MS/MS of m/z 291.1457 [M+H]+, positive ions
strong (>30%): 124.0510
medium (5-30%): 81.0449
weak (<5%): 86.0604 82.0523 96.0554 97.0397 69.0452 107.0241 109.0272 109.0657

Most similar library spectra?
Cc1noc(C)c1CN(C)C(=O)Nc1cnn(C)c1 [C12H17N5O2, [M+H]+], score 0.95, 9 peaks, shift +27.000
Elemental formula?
C14H18N4O3
Q: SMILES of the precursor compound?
Cc1ccc(C2COCCN2C(=O)Nc2cnn(C)c2)o1
Instrument:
Bruker timsTOF Pro 2
Collision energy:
40 eV
CCS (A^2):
172.0
